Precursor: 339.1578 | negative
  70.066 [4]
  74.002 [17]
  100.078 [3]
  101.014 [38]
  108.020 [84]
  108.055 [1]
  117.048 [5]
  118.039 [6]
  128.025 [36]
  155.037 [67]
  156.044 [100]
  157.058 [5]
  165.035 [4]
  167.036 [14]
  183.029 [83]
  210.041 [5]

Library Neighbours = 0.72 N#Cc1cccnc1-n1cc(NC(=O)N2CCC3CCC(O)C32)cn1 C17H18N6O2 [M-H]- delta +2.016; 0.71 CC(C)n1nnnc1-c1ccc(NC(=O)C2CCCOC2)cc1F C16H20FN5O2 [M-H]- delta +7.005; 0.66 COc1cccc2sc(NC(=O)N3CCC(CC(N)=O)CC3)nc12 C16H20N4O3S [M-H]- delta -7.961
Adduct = [M-H]-
Formula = C17H20N6O2
Fragments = 183.029 C9H3N4O-, 155.037 C8H3N4-, 108.020 C4H2N3O-
Smiles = N#Cc1cccnc1-n1cc(NC(=O)N(CCCO)C2CCC2)cn1
Instrument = Bruker timsTOF Pro 2
Collision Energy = 60 eV
Ccs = 189.1
